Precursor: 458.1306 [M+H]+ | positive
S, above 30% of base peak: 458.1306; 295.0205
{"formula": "C21H23N5O3S2", "precursor_ion": "C21H24N5O3S2+", "fragments": "295.0205 C12H11N2O3S2+", "smiles": "O=C(c1ccc(NC2=NC3CS(=O)(=O)CC3S2)cc1)N1CCN(c2ccccn2)CC1", "instrument": "Orbitrap ID-X", "collision_energy": "20% (normalized)"}
